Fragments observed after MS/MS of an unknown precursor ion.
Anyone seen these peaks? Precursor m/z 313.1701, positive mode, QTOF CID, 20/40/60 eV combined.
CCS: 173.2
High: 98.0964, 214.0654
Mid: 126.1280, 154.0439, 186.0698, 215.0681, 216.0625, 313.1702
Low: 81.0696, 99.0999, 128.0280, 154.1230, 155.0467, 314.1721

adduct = [M+H]+
formula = C14H24N4O2S
smiles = COCCn1cnnc1SC(C)C(=O)N1CCCCCC1
